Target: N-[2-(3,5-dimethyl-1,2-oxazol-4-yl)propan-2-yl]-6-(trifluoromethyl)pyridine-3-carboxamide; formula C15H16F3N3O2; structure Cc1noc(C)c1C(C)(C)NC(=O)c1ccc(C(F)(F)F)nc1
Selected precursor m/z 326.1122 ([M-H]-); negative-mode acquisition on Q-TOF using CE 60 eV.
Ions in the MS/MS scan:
{"mz_values": [96.044, 146.022], "intensity_values": [41, 100], "ion": ["C5H6NO-", "C6H3F3N-"]}
